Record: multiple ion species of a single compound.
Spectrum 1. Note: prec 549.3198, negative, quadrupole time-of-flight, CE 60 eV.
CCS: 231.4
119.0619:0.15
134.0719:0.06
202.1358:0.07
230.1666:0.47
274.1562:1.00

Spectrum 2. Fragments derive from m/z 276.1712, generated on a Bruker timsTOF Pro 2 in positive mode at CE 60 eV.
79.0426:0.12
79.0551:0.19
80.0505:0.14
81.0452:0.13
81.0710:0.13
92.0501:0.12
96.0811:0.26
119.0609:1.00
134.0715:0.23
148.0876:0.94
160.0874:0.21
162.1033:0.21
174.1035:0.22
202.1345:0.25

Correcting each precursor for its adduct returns 275.1635 from 549.3198 as [2M-H]-; 275.1639 from 276.1712 as [M+H]+.
- Give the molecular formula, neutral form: C15H21N3O2
- Fragment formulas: from the [M+H]+ precursor, 202.1345 C12H16N3+, 148.0876 C8H10N3+, 134.0715 C7H8N3+, 119.0609 C7H7N2+, 96.0811 C6H10N+
- What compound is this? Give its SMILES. O=C(O)CCC1CCCN(c2ccnc(C3CC3)n2)C1
